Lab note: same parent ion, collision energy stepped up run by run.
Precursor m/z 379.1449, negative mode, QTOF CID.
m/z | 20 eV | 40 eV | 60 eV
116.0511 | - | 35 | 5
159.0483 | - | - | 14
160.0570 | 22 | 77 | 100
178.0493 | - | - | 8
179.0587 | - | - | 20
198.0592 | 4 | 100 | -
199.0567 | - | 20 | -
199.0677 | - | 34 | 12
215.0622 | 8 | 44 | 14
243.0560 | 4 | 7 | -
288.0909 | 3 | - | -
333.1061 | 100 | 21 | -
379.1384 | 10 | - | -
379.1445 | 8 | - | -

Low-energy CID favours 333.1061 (C20H14FN2O2-), whereas high-energy CID favours 160.0570 (C10H7FN-).
Which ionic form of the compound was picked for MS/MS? [M-H]-
Formula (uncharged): C22H21FN2O3
Annotated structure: c1cc2c(C(=O)NC(Cc3ccccc3)C(=O)OCC)cc(C)nc2cc1F
Annotated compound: ethyl 2-[(7-fluoro-2-methylquinolin-4-yl)formamido]-3-phenylpropanoate
